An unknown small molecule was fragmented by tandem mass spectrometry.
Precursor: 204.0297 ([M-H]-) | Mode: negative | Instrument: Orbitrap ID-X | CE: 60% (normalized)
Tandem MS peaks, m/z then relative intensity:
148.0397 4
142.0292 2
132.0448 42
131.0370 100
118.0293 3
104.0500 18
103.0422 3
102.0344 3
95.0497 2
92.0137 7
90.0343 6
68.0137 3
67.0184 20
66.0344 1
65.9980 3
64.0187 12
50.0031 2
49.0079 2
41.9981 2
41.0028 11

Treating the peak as [M-H]- leaves a neutral of 204.0297 + 1.0073 = 205.0370 Da.
Against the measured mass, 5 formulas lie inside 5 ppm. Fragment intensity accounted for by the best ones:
C8H9F2NOS -1.5 ppm, 98%
C5H8ClN5O2 +1.6 ppm, 26%
C10H7NO4 -2.6 ppm, 99%
A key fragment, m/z 142.0292, matches C9H4NO- derived from C10H7NO4 and has no counterpart in C8H9F2NOS.
Since C10H7NO4 explains more fragment intensity than any rival, it was chosen (-2.6 ppm, RDBE 8).
Interpretation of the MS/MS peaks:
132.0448 C8H6NO-, loss of C2O3
131.0370 C8H5NO-, loss of C2HO3
92.0137 C5H2NO-, loss of C5H4O3
67.0184 C4H3O-, loss of C6H3NO3
64.0187 C4H2N-, loss of C6H4O4
Possible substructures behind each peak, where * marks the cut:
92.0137 *c1ccc(*)c(=O)[nH]1
67.0184 *c1ccco1
Annotation: O=C(O)c1ccc(-c2ccco2)[nH]c1=O, C10H7NO4
Class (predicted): Organoheterocyclic compounds > Pyridines and derivatives
